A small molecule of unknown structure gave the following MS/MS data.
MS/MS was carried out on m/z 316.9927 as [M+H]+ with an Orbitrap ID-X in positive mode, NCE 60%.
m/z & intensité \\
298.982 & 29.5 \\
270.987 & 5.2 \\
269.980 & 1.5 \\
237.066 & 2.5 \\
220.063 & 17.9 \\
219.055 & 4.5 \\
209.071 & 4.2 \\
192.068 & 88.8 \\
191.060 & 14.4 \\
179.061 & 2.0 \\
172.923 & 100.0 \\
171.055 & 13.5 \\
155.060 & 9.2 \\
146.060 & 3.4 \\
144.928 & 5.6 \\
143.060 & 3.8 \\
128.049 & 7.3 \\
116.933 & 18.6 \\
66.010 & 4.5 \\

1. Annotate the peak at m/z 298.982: C14H8BrN2O+
2. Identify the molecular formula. C14H9BrN2O2
3. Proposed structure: O=C(Nc1cccc2cccnc12)c1ccc(Br)o1
